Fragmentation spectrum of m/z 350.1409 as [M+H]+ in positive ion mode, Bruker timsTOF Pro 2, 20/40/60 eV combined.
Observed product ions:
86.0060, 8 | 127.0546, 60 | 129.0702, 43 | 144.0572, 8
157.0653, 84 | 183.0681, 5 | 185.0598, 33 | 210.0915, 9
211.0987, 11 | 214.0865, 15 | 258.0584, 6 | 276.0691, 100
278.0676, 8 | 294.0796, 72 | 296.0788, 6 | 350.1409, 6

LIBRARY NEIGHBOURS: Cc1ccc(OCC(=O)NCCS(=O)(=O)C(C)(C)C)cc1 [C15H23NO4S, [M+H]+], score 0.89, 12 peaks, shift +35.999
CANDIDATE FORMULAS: C18H23NO4S (-3.3 ppm), C11H20F5N5S (-6.7 ppm), C13H18F3N5O3 (-7.3 ppm), C8H22Cl2FN9O (+8.0 ppm), C12H25F2NO6S (-9.9 ppm); 62 CHNOPSFCl formulas within 10 ppm
FORMULA: C18H23NO4S
GROUPS: amide; sulfone; benzene ring
SMILES: CC(C)(C)S(=O)(=O)CCNC(=O)COc1ccc2ccccc2c1
